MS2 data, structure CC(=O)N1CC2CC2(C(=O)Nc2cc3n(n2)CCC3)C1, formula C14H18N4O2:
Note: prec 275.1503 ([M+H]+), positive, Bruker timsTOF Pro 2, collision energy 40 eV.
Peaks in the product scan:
High (> 30 %): m/z 110.060, 215.130
Mid (5–30 %): m/z 82.065, 92.050, 124.088, 150.067, 188.119, 216.119
